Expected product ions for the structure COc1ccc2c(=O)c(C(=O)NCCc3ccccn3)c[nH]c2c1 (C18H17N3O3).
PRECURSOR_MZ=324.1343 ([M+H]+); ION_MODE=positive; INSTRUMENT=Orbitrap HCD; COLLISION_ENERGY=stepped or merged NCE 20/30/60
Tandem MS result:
Large (over 30%): 106.0650 [C7H8N+] 123.0915 [C7H11N2+] 324.1344 [C18H18N3O3+] | Medium (5 to 30%): 146.0599 [C9H8NO+] 174.0551 [C10H8NO2+] 202.0500 [C11H8NO3+] 219.0767 [C11H11N2O3+] | Small (up to 5%): 94.0649 [C6H8N+] 96.0442 158.0599 [C10H8NO+] 159.0314 [C9H5NO2+]
